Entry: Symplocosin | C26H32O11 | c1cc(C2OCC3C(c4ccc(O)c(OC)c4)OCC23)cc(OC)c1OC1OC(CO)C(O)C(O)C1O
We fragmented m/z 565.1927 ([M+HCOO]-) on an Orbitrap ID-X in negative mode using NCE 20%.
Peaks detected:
357.132 100
161.045 6 C6H9O5-
